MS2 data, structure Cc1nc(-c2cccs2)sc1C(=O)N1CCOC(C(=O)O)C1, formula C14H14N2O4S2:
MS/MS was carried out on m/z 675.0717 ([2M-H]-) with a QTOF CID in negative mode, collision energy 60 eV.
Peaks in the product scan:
(70.996, 12), (179.995, 100) <C8H6NS2->,
(293.042, 8) <C13H13N2O2S2->
